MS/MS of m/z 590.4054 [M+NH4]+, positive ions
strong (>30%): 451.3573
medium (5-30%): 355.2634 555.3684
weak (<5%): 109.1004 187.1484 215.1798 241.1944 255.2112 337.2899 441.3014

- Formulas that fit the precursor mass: C30H49ClN8O (-0.4 ppm), C34H52O7 (+0.5 ppm), C26H56N2O9S (+1.6 ppm), C26H55F2N4O3PS (+2.7 ppm), C32H51F3O5 (+4.7 ppm); 85 CHNOPSFCl formulas within 5 ppm
- So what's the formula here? C34H52O7
- Name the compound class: Lipids and lipid-like molecules > Prenol lipids > Triterpenoids
- Biosynthetic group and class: Terpenoids / Triterpenoids / Lanostane, Tirucallane and Euphane triterpenoids
- Proposed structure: CC1(C)C(OC(=O)CC(=O)O)CCC2(C)C3=C(CCC21)C1(C)CCC(C(C)CCC(=C)C(C)C(=O)O)C1(C)C(O)C3
- Which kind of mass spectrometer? Orbitrap ID-X
- CE: NCE 20
